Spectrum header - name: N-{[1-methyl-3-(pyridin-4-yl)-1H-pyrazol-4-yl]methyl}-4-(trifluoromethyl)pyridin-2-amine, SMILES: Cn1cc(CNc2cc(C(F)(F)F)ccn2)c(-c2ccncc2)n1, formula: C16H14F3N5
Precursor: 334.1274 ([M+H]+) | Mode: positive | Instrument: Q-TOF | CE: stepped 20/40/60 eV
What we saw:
strong (>30%): 160.088 172.088 334.128
medium (5-30%): 104.050 117.059 131.061 143.067 145.077 156.062 157.064 171.080 175.049
CCS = 178.2
